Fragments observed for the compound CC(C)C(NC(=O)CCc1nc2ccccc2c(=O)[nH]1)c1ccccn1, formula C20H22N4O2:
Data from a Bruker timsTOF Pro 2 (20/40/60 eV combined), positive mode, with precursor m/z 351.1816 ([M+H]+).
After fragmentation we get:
M/Z | 92.0495 | 93.0572 | 132.0448 | 134.0968 | 151.1235 | 173.0715 | 201.0663 | 351.1816
RelativeIntensity | 11 | 11 | 10 | 79 | 87 | 92 | 100 | 17
ann | C6H6N+ | C6H7N+ | C8H6NO+ | C9H12N+ | C9H15N2+ | C10H9N2O+ | C11H9N2O2+ | C20H23N4O2+
